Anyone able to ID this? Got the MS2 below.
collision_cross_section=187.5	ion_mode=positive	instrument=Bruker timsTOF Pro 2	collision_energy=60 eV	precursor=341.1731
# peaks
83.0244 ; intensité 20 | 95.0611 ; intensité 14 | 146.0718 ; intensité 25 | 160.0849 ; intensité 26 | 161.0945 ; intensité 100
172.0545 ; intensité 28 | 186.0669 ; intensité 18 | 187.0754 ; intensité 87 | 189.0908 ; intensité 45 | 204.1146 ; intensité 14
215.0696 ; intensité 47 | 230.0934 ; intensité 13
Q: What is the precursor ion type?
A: [M+H]+
Q: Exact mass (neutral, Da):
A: 340.1648
Q: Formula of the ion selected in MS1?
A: C17H21N6O2+
Q: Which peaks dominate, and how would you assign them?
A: 215.0696 C9H7N6O+, 186.0669 C10H8N3O+, 95.0611 C5H7N2+
Q: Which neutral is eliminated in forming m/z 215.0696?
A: C8H14O
Q: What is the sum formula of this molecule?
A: C17H20N6O2
Q: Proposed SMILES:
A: COc1cccc(-c2cc(NC(=O)NCc3ccnn3C)n(C)n2)c1
Q: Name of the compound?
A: 3-[3-(3-methoxyphenyl)-1-methyl-1H-pyrazol-5-yl]-1-[(1-methyl-1H-pyrazol-5-yl)methyl]urea
